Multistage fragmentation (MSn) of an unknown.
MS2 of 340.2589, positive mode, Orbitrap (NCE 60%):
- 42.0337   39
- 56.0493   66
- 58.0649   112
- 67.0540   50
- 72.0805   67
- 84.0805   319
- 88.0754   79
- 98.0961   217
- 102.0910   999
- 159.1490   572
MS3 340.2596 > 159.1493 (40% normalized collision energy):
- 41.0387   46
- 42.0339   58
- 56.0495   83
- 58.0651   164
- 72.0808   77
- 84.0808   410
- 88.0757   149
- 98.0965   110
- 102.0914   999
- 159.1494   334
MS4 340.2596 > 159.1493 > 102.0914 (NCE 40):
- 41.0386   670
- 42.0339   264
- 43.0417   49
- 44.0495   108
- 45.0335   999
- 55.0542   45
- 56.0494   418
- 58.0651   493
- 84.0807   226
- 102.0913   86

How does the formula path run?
C18H34N3O3+ -(C10H15NO2)-> C8H19N2O+ -(C3H7N)-> C5H12NO+
adduct: [M+H]+
formula: C18H33N3O3
smiles: C(O)CN1C(C)CN(C(=O)NCC2CCOC3(CCC3)C2)CC1C
